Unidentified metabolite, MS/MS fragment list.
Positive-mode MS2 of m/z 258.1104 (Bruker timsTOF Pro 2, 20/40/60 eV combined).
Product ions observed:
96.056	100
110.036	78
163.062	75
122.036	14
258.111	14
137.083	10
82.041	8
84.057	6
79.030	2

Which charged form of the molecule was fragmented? [M+H]+
Q: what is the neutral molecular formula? C11H11N7O
Which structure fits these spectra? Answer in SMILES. N#CCCn1ccc(NC(=O)Nc2cccnn2)n1
Identity: 3-[1-(2-cyanoethyl)-1H-pyrazol-3-yl]-1-(pyridazin-3-yl)urea
